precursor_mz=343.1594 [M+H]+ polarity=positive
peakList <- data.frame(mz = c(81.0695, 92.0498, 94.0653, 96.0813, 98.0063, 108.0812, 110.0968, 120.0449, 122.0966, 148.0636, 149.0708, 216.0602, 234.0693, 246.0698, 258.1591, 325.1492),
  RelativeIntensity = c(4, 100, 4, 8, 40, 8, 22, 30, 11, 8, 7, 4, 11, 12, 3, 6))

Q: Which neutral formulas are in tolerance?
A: C18H22N4OS (+2.0 ppm), C14H27FO6S (+2.6 ppm), C11H23FN4O7 (-8.6 ppm), C14H24F2O7 (+9.1 ppm); 54 CHNOPSFCl formulas within 10 ppm
Q: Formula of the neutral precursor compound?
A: C18H22N4OS
Q: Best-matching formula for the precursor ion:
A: C18H23N4OS+
Q: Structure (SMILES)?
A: Cc1cccc(C(=O)N(Cc2nccs2)C2CC23CCNCC3)n1
Q: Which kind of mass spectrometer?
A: Bruker timsTOF Pro 2
Q: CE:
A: 40 eV
Q: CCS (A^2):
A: 180.3
